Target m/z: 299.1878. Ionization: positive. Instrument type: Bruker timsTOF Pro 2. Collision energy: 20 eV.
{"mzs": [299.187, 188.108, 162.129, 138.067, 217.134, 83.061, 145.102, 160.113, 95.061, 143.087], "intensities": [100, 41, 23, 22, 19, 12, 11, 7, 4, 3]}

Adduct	[M+H]+
Formula	C17H22N4O
Smiles	Cn1nccc1CNC(=O)N1CCC(Cc2ccccc2)C1
